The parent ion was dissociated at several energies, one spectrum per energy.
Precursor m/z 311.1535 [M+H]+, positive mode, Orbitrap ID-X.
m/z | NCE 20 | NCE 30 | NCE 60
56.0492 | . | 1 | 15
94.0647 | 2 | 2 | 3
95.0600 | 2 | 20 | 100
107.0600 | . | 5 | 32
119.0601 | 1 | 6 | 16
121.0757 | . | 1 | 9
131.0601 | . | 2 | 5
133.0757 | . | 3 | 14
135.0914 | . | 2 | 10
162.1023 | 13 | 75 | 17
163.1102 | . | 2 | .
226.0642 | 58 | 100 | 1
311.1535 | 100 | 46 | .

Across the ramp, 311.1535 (C14H23N4O2S+) is the base peak at the low end and 95.0600 (C5H7N2+) at the high end.
Question: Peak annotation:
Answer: 226.0642 C9H12N3O2S+; 162.1023 C9H12N3+; 135.0914 C8H11N2+; 133.0757 C8H9N2+; 119.0601 C7H7N2+; 107.0600 C6H7N2+; 95.0600 C5H7N2+; 56.0492 C3H6N+
Question: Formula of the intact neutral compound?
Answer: C14H22N4O2S
Question: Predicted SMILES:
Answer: C1CN(S(=O)(=O)N2CCCCC2)CCN1c1ccccn1
